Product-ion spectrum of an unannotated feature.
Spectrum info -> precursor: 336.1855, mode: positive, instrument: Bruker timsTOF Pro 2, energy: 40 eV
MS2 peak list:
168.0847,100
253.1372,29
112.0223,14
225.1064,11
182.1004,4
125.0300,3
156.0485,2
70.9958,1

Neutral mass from [M+H]+: 336.1855 - 1.0073 = 335.1782 Da.
Elemental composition C16H25N5OS (+0.7 ppm, RDBE 7), picked from 27 formulas within 10 ppm.
Fragments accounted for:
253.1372 C13H21N2OS+, loss of C3H5N3
225.1064 C11H17N2OS+, loss of C5H9N3
182.1004 C10H16NS+, loss of C6H10N4O
168.0847 C9H14NS+, loss of C7H12N4O
112.0223 C5H6NS+, loss of C11H20N4O
Correct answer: CC(C)CCc1nc(CN2CCOCC2c2ncnn2C)cs1 with formula C16H25N5OS
